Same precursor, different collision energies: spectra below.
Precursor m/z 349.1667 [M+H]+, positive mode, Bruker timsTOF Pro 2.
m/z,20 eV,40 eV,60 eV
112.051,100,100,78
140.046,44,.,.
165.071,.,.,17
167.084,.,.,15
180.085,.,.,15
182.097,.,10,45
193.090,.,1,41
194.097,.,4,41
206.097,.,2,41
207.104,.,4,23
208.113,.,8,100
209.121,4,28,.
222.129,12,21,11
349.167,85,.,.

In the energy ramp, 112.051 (C4H6N3O+) starts as the base peak and 208.113 (C15H14N+) ends as it.
Question: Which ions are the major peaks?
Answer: 222.129 C16H16N+, 209.121 C15H15N+, 208.113 C15H14N+, 207.104 C15H13N+, 206.097 C15H12N+, 194.097 C14H12N+, 193.090 C14H11N+, 182.097 C13H12N+
Question: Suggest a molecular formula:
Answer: C20H20N4O2
Question: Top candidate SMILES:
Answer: Cn1cnn(CC(=O)N2CCCc3cc(-c4ccccc4)ccc32)c1=O
